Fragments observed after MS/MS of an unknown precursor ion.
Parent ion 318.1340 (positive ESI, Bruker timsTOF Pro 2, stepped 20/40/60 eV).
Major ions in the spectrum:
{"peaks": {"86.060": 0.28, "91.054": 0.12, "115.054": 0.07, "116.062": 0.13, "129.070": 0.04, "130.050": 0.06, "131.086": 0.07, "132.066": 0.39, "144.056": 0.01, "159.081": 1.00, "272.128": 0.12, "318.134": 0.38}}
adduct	[M+H]+
formula	C17H19NO5
smiles	Cc1ccc2c(CC(=O)N3CCOC(C(=O)O)C3)coc2c1C
